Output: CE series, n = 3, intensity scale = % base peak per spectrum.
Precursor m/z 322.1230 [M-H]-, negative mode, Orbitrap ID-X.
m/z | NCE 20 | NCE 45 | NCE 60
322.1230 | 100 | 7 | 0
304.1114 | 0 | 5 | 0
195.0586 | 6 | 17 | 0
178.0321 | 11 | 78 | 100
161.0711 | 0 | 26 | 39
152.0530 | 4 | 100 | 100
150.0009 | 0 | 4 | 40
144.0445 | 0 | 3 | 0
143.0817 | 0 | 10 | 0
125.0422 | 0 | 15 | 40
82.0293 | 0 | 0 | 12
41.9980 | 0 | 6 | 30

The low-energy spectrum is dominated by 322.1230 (C15H20N3O3S-), the high-energy spectrum by 178.0321 (C9H8NOS-).
{"fragments": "195.0586 C9H11N2OS-, 178.0321 C9H8NOS-, 152.0530 C8H10NS-, 150.0009 C7H4NOS-, 143.0817 C6H11N2O2-, 82.0293 C4H4NO-, 41.9980 CNO-", "formula": "C15H21N3O3S", "smiles": "C(C(=O)Nc1sc2c(c1C(N)=O)CCCC2)N1CCOCC1"}
